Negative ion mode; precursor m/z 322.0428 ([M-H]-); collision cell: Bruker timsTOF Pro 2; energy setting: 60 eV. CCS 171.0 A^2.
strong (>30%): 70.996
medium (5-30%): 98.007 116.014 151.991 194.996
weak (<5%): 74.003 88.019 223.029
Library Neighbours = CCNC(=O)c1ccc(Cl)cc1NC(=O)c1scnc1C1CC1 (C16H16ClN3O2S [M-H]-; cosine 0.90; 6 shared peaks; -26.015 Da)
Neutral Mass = 323.0495
Formula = C14H14ClN3O2S
Smiles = CCNC(=O)c1cc(Cl)ccc1NC(=O)c1scnc1C
